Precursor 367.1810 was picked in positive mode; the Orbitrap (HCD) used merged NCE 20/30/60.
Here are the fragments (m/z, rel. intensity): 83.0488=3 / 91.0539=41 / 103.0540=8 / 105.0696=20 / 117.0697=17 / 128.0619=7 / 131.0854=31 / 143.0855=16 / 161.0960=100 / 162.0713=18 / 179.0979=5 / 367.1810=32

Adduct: [M+H]+
Formula: C22H23FN2O2
Smiles: C(CNC(=O)C1(c2ccccc2)CCOCC1)c1c[nH]c2ccc(F)cc12
